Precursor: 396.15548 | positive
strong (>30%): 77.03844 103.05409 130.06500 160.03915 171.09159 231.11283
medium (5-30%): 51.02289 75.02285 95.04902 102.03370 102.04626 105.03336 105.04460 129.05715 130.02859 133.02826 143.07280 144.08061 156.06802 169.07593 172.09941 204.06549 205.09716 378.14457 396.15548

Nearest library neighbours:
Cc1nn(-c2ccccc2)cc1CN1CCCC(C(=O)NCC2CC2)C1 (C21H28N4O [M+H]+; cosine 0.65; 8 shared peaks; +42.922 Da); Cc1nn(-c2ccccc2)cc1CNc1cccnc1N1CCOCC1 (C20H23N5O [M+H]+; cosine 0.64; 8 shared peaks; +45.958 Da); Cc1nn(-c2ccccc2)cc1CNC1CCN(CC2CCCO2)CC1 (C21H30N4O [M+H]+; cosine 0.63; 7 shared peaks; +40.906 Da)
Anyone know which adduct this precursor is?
[M+H]+
So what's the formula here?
C21H21N3O5
Canonical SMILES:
O=C1c2ccccc2C(=O)N1CC(O)CNc1ccc(N2CCOCC2=O)cc1
MS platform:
Orbitrap ID-X, MSn scans merged into one pseudo-MS2
Collision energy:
NCE 20/30/40/60 merged
